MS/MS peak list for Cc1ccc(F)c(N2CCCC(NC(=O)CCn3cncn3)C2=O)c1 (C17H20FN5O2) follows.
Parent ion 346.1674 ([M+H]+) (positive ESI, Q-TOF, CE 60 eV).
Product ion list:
70.040 -- 12
70.065 -- 7
91.054 -- 5
109.045 -- 14
116.048 -- 2
135.047 -- 3
136.056 -- 57
138.072 -- 36
148.057 -- 2
150.072 -- 3
162.072 -- 3
163.079 -- 4
176.088 -- 10
178.103 -- 100
205.115 -- 3
206.097 -- 3
